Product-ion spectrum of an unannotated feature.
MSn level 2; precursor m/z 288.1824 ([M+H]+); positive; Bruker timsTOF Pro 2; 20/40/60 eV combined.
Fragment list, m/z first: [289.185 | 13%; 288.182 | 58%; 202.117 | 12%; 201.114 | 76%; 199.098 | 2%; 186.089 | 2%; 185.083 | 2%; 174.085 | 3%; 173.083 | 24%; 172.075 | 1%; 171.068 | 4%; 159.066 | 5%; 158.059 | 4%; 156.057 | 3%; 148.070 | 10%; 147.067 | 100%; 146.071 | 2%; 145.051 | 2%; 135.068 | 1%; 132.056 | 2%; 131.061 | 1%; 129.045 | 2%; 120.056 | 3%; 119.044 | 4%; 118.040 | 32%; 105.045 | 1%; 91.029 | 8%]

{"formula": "C15H21N5O", "rdbe": "8", "smiles": "N#Cc1ccc(N2CCC(N3CCC(O)C3)CC2)nc1N"}
